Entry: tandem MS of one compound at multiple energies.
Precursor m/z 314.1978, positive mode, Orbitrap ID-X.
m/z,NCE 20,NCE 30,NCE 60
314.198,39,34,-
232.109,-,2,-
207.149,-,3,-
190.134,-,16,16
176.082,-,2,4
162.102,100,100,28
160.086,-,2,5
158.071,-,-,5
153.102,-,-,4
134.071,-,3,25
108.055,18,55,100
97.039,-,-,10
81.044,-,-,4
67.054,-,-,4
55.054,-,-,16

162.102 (C9H12N3+) rules the low-energy spectrum, and 108.055 (C5H6N3+) rules the high-energy one.
Adduct	[M+H]+
Fragments	190.134 C11H16N3+; 162.102 C9H12N3+; 134.071 C7H8N3+; 108.055 C5H6N3+; 55.054 C4H7+
Formula	C17H23N5O
Smiles	CC(C)(C)c1ccc(OCC2CCN(c3cnccn3)C2)nn1
